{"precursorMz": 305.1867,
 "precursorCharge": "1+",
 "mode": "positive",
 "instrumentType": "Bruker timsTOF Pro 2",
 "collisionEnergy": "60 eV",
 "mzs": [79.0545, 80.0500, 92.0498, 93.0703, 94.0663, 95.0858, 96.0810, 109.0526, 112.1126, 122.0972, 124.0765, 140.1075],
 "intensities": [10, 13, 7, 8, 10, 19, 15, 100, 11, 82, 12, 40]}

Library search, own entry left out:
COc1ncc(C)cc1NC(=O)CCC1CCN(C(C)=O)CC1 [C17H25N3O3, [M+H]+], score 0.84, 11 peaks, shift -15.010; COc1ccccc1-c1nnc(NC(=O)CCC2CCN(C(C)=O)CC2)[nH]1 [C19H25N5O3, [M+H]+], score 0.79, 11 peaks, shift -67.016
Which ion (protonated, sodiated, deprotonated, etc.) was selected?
[M+H]+
Which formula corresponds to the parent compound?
C17H24N2O3
Can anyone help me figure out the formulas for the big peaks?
140.1075 C8H14NO+, 124.0765 C7H10NO+, 122.0972 C8H12N+, 112.1126 C7H14N+, 109.0526 C6H7NO+, 96.0810 C6H10N+, 95.0858 C7H11+, 80.0500 C5H6N+
Suggested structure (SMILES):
c1(NC(=O)CCC2CCN(C(C)=O)CC2)ccccc1OC
